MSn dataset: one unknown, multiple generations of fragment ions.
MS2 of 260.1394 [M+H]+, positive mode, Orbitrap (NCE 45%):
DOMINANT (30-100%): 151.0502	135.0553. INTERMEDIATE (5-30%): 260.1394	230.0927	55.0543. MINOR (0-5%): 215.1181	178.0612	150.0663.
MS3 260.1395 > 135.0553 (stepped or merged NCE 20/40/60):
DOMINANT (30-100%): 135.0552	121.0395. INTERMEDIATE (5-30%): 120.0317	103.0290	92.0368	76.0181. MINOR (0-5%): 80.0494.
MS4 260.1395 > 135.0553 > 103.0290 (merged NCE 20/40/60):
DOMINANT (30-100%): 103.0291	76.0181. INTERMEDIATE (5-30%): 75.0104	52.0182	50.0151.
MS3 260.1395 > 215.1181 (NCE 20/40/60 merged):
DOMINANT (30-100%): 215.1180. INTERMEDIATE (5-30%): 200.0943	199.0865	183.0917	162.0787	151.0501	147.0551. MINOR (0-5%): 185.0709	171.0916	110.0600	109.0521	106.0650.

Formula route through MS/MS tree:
C14H18N3O2+ -(C7H11NO)-> C7H7N2O+ -(CH4O)-> C6H3N2+
C14H18N3O2+ -(CH3NO)-> C13H15N2O+
Formula	C14H17N3O2
Name	4-[5-(2-cyclopropylpropan-2-yl)-1,2,4-oxadiazol-3-yl]-2-methoxypyridine
Smiles	COc1cc(-c2noc(C(C)(C)C3CC3)n2)ccn1
